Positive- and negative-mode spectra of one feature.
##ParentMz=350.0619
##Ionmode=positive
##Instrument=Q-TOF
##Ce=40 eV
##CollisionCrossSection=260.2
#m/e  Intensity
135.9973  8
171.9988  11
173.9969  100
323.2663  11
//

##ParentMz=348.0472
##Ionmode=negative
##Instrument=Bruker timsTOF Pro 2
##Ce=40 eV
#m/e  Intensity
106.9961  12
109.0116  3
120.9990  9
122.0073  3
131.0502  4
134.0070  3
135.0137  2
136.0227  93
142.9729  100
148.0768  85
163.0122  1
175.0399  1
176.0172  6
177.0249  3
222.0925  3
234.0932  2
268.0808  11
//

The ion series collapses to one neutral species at 349.0546 from 350.0619 as [M+H]+; 349.0545 from 348.0472 as [M-H]-.
formula	C17H16ClNO3S
fragments	from the [M+H]+ precursor, 171.9988 C7H7ClNS+
smiles	c1cc(C(=O)O)ccc1CCC(=O)N1CCc2sc(Cl)cc2C1
